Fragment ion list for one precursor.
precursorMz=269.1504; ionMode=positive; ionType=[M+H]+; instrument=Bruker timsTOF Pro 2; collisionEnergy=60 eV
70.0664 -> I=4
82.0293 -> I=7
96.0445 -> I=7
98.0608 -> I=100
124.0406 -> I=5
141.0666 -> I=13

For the [M+H]+ case the neutral comes to 269.1504 - 1.0073 = 268.1431 Da.
At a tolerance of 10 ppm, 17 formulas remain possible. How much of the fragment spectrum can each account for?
C13H20N2O4 +3.0 ppm, 100%
C11H17FN6O -6.2 ppm, 87%
C7H21N6O3P +6.9 ppm, 77%
m/z 141.0666: C6H9N2O2+ (C13H20N2O4); unassigned (C11H17FN6O).
The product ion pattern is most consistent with C13H20N2O4 (mass error +3.0 ppm, RDBE 5).
Top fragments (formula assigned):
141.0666 C6H9N2O2+, loss of C7H12O2
124.0406 C6H6NO2+, loss of C7H15NO2
98.0608 C5H8NO+, loss of C8H13NO3
96.0445 C5H6NO+, loss of C8H15NO3
82.0293 C4H4NO+, loss of C9H17NO3
70.0664 C4H8N+, loss of C9H13NO4
Pretty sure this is c1(C(=O)NC(C)(CC)CC(=O)OC)oc(C)nc1C - formula checks out as C13H20N2O4.
